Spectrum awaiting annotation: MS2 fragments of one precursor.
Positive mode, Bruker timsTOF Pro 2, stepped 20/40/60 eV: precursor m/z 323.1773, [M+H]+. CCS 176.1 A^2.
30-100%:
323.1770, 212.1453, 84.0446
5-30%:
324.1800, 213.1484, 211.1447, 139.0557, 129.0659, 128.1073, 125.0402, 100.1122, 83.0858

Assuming [M+H]+, subtracting the adduct gives 323.1773 - 1.0073 = 322.1700 Da for the neutral.
Note: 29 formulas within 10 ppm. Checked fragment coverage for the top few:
C17H23FN2O3 +2.3 ppm, 94%
C11H24FN6O2P +5.5 ppm, 94%
C10H20F2N8O2 +7.1 ppm, 90%
Result: C17H23FN2O3 (+2.3 ppm, RDBE 7). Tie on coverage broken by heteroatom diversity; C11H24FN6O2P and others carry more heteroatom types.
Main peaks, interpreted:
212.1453 C12H19FNO+, loss of C5H5NO2
139.0557 C8H8FO+, loss of C9H16N2O2
129.0659 C5H9N2O2+, loss of C12H15FO
128.1073 C7H14NO+, loss of C10H10FNO2
100.1122 C6H14N+, loss of C11H10FNO3
84.0446 C4H6NO+, loss of C13H18FNO2
83.0858 C6H11+, loss of C11H13FN2O3
Substructure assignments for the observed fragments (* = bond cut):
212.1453 *NC(COc1ccccc1F)C(C)(C)C
139.0557 *C(*)COc1ccccc1F
129.0659 *NC(=O)C1CCC(=O)N1
128.1073 *CC(NC(*)=O)C(C)(C)C
Our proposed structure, C1(C(=O)NC(COc2ccccc2F)C(C)(C)C)CCC(=O)N1, matches the formula C17H23FN2O3.
